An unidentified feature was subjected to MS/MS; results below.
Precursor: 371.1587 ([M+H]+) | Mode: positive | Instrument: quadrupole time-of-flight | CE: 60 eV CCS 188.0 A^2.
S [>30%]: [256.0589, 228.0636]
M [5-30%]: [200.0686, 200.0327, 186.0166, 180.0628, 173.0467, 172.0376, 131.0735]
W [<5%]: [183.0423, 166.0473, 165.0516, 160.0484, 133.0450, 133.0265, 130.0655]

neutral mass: 370.1504
precursor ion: C18H22F3N2O3+
formula: C18H21F3N2O3
groups: amide; lactam; alcohol; benzene ring; piperidine; trifluoromethyl
name: 1-[3-(4-hydroxy-4-methylpiperidine-1-carbonyl)-5-(trifluoromethyl)phenyl]pyrrolidin-2-one
smiles: CC1(O)CCN(C(=O)c2cc(N3CCCC3=O)cc(C(F)(F)F)c2)CC1
